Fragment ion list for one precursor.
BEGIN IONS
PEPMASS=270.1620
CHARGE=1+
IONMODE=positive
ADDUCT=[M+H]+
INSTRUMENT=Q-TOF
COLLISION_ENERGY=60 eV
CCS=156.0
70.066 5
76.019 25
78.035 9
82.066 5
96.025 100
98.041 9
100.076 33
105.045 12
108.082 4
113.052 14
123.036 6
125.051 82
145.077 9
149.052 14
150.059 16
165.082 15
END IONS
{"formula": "C13H20FN3O2", "smiles": "CC(O)(CNc1ncccc1F)CN1CCOCC1", "name": "1-[(3-fluoropyridin-2-yl)amino]-2-methyl-3-(morpholin-4-yl)propan-2-ol"}
